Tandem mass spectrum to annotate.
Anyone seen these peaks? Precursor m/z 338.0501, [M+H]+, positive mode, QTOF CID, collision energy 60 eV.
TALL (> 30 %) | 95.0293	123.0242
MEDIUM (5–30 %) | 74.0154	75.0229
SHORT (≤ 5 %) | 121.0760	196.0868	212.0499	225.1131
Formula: C15H12FNO5S
Smiles: c1(NC(=O)c2cccc(F)c2)cc(C(=O)O)cc(S(C)(=O)=O)c1
